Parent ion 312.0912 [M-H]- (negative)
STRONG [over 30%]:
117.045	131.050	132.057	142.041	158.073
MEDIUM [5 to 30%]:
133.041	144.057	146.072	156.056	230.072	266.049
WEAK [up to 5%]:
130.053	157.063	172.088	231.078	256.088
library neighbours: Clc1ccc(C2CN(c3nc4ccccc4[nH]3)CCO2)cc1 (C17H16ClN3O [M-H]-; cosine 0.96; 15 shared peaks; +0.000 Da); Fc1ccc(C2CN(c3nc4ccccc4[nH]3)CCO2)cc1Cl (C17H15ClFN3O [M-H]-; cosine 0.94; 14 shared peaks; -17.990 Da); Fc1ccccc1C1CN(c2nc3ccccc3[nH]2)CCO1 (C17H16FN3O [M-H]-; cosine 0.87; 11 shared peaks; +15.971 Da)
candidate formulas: C17H16ClN3O (+0.9 ppm), C16H16N3O2P (+1.5 ppm), C13H17FN3O3P (-2.2 ppm), C7H17ClFN9S (-4.9 ppm); 46 CHNOPSFCl formulas within 10 ppm
formula: C17H16ClN3O
groups: benzene ring; morpholine; imidazole; aryl chloride
name: 2-[2-(2-chlorophenyl)morpholin-4-yl]-1H-1,3-benzodiazole
smiles: Clc1ccccc1C1CN(c2nc3ccccc3[nH]2)CCO1
instrument: Bruker timsTOF Pro 2
collision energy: 60 eV
ccs: 176.2
